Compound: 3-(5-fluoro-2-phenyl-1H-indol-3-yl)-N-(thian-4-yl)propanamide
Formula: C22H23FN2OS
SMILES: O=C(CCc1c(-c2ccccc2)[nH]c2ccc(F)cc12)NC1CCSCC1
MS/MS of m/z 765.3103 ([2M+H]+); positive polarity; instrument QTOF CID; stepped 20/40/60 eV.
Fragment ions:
Minor, <5%: 101.042 [C5H9S+]. Moderate, 5-30%: 118.069 [C5H12NS+]. Major, >30%: 383.158 [C22H24FN2OS+] / 224.087 [C15H11FN+].
CCS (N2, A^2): 272.4
